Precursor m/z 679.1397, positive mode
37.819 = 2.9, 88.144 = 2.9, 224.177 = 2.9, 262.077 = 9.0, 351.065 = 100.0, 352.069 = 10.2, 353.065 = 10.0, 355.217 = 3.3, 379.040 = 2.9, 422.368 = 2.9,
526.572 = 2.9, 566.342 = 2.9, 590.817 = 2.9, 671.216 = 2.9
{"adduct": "[2M+Na]+", "formula": "C13H17ClN4O2S", "smiles": "NC(=O)CSCC(=O)N1CCN(c2cc(Cl)ccn2)CC1", "instrument": "Bruker timsTOF Pro 2", "collision_energy": "60 eV", "ccs": "250.0"}
